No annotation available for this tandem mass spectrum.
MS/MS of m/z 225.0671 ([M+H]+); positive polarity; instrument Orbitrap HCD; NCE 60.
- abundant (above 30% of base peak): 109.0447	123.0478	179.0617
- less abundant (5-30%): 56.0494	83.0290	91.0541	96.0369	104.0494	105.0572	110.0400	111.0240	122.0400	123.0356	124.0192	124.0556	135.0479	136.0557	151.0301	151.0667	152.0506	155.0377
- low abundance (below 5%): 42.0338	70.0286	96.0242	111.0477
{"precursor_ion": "C10H10FN2O3+", "fragments": "179.0617 C9H8FN2O+, 136.0557 C8H7FN+, 124.0192 C6H3FNO+, 123.0478 C7H6FN+, 109.0447 C7H6F+", "neutral_losses": "CH2O2 (formic acid (or H2O + CO)) to 179.0617", "diagnostic_ions": "109.0447 = fluorobenzyl", "formula": "C10H9FN2O3", "rdbe": "7", "smiles": "O=C(O)c1cc(N2CCNC2=O)ccc1F"}
